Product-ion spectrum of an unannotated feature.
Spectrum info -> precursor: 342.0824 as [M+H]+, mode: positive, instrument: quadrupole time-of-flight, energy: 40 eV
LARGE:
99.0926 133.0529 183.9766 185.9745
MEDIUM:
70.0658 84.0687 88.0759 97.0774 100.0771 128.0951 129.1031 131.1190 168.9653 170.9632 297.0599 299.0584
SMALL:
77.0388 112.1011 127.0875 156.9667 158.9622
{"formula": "C14H20BrN3O2", "smiles": "C(O)CN1CCN(C(C(N)=O)c2ccc(Br)cc2)CC1"}
